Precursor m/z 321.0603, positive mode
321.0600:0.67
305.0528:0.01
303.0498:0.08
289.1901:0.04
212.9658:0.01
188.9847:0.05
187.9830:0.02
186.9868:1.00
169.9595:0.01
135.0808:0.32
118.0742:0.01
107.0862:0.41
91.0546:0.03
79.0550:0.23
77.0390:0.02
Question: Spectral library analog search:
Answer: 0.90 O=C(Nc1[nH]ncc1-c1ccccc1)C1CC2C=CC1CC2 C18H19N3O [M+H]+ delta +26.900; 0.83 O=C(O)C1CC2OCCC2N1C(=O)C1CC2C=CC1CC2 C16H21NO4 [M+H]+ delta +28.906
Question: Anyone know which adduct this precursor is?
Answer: [M+H-NH3]+
Question: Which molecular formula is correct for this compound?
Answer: C15H20BrN3O
Question: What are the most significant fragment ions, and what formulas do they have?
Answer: 303.0498 C15H16BrN2+, 186.9868 C6H8BrN2+, 135.0808 C9H11O+, 107.0862 C8H11+, 79.0550 C6H7+
Question: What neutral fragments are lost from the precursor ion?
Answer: H2O (water) to 303.0498
Question: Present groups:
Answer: amide, primary amine, pyridine, aryl bromide
Question: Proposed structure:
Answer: NC1CCC2(CC1)CC2C(=O)NCc1ncccc1Br
Question: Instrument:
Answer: Bruker timsTOF Pro 2
Question: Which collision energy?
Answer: 20 eV
Question: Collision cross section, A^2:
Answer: 117.1
